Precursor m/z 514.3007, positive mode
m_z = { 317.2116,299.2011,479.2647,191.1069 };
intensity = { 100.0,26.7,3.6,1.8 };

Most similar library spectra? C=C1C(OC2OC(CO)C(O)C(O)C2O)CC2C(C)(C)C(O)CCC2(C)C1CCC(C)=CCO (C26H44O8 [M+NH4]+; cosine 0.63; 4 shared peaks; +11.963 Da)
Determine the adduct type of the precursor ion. [M+NH4]+
Q: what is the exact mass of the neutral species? 496.2672
Formulas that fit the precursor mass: C26H40O9 (-0.7 ppm), C31H36N4S (+1.6 ppm), C23H41FO10 (-3.0 ppm); 88 CHNOPSFCl formulas within 5 ppm
Write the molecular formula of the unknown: C26H40O9
Precursor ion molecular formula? C26H44NO9+
Class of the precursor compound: Terpene glycosides
Structure, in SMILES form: C1c2c(cc(C(C)C)c(OC3OC(CO)C(O)C(O)C3O)c2O)CCC2C1(O)CCC(O)C2(C)C
MS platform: Orbitrap ID-X
Collision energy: NCE 15
